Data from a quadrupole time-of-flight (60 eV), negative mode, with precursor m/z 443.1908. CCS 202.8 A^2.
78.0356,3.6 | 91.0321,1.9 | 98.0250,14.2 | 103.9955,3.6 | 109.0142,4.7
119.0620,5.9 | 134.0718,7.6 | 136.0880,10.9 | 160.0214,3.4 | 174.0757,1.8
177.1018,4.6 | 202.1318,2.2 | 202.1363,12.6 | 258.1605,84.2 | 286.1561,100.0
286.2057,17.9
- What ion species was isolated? [M+HCOO]-
- Predicted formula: C19H25F3N4O2
- Exercise: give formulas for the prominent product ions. 286.1561 C16H20N3O2-, 258.1605 C15H20N3O-, 98.0250 C4H4NO2-
- Moieties: amide, lactam, pyrazole, trifluoromethyl
- What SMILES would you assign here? O=C(NC1CCCc2cn(C3CCCC3)nc21)C1CC(=O)N(CC(F)(F)F)C1
